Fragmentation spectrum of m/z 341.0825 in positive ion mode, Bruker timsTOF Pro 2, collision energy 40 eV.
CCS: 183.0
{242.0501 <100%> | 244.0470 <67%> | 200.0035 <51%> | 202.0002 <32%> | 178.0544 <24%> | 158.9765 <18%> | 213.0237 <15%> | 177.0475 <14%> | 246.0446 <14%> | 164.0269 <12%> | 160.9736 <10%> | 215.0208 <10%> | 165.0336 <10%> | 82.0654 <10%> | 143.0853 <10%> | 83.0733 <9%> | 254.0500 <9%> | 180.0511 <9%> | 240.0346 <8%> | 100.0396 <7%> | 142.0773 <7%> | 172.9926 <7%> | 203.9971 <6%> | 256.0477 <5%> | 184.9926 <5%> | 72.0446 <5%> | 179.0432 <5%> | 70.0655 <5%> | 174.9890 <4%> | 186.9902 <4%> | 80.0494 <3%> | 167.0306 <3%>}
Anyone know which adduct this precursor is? [M+H]+. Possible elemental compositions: C16H18Cl2N2O2 (+2.0 ppm), C10H16F4O8 (-8.5 ppm), C9H17ClN6O4S (+9.3 ppm); 116 CHNOPSFCl formulas within 10 ppm. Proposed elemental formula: C16H18Cl2N2O2. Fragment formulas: 242.0501 C12H14Cl2N+; 213.0237 C11H11Cl2+; 178.0544 C11H11Cl+; 177.0475 C11H10Cl+; 82.0654 C5H8N+. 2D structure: CC(=O)NCC(=O)N1CCC(=Cc2cc(Cl)ccc2Cl)CC1.
